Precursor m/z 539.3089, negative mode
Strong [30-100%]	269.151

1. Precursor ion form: [2M-H]-
2. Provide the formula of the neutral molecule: C13H22N2O4
3. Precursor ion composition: C26H43N4O8-
4. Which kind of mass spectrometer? Bruker timsTOF Pro 2
5. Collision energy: 20 eV
6. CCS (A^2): 231.7
